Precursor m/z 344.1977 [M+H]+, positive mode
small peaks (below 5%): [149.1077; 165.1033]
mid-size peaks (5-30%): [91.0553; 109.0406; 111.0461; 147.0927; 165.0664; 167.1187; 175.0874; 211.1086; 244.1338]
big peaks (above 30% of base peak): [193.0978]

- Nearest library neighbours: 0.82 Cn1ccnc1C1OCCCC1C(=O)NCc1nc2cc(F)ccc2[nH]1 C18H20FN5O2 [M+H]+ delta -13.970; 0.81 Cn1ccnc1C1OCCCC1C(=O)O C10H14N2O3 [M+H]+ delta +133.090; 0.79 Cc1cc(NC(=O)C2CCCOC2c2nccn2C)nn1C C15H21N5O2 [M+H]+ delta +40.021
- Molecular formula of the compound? C19H25N3O3
- Which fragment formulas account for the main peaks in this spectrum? 193.0978 C10H13N2O2+; 167.1187 C9H15N2O+; 147.0927 C9H11N2+; 111.0461 C6H7O2+; 91.0553 C7H7+
- Structural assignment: Cn1ccnc1C1OCCCC1C(=O)N(CCO)Cc1ccccc1
- Can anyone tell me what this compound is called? (2R,3R)-N-benzyl-N-(2-hydroxyethyl)-2-(1-methyl-1H-imidazol-2-yl)oxane-3-carboxamide
- Instrument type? Bruker timsTOF Pro 2
- Which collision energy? 40 eV
- CCS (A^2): 176.8
